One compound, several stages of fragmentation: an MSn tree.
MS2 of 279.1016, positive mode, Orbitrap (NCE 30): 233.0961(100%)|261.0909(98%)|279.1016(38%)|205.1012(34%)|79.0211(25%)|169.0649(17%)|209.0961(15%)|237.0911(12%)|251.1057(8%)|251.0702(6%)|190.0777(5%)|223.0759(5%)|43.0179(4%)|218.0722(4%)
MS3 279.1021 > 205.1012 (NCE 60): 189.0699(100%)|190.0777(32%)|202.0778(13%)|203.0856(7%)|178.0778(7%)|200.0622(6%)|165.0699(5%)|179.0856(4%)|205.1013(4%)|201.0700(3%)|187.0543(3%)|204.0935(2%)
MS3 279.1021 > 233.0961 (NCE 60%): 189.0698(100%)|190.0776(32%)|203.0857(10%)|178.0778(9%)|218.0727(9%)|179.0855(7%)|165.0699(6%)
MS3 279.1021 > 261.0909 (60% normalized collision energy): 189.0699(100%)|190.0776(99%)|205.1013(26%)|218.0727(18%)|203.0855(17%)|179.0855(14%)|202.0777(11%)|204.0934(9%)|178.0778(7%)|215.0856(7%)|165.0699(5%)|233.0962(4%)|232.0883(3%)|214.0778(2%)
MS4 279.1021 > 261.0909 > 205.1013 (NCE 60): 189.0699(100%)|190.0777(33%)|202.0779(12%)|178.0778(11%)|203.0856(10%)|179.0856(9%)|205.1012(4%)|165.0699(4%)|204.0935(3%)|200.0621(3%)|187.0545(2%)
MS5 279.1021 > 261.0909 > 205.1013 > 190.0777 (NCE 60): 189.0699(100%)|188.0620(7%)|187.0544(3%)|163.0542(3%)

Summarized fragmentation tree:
C18H15O3+ -(C2H2O3)-> C16H13+
C18H15O3+ -(CH2O2)-> C17H13O+
C18H15O3+ -(H2O)-> C18H13O2+ -(C2O2)-> C16H13+ -(CH3)-> C15H10+
adduct: [M+H]+
formula: C18H14O3
class: Diterpenoids
smiles: Cc1cccc2c3c(ccc12)C1=C(C(=O)C3=O)C(C)CO1
name: Dihydrotanshinone I
main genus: Salvia
